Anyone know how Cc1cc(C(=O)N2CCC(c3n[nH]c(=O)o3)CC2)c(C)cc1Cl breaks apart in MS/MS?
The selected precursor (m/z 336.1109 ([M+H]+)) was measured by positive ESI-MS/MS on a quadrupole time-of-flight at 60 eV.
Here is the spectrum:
mz	INTENSITY %	assignment
77.039	33	C6H5+
102.047	6	C8H6+
103.055	92	C8H7+
139.031	100	C8H8Cl+
167.026	27	C9H8ClO+
CCS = 181.1
